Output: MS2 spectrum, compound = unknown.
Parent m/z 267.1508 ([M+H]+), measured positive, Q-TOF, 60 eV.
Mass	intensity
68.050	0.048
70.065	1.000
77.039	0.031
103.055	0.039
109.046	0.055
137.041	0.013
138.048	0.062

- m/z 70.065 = C4H8N+
- Anyone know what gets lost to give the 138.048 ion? C6H13N2O
- Determine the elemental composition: C14H19FN2O2
- Please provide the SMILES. COc1cc(CCNC(=O)C2CCCN2)ccc1F
- Molecule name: N-[2-(4-fluoro-3-methoxyphenyl)ethyl]pyrrolidine-2-carboxamide
